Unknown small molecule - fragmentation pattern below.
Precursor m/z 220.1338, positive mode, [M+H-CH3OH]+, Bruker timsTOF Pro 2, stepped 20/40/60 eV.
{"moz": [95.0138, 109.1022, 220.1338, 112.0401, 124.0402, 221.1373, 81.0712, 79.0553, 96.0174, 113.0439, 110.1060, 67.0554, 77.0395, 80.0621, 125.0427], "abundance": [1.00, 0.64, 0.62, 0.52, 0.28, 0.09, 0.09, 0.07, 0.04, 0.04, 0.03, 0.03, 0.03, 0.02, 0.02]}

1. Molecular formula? C14H21NO3
2. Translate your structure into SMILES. COC1(CNC(=O)c2ccco2)CCC(C)CC1
